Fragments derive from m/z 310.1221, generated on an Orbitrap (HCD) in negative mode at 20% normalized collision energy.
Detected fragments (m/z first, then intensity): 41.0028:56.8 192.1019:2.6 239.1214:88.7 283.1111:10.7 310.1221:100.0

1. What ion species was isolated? [M-H]-
2. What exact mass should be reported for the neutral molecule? 311.1304
3. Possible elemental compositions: C17H17F4N (-1.1 ppm), C14H24ClF2NS (+2.5 ppm), C14H21N3O3S (-3.2 ppm), C12H15F2N7O (-4.0 ppm), C11H23Cl2N5O (+4.5 ppm); 17 CHNOPSFCl formulas within 5 ppm
4. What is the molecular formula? C14H21N3O3S
5. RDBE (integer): 6
6. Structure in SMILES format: O=C(NCC1(N2CCOCC2)CCSCC1)c1ccno1
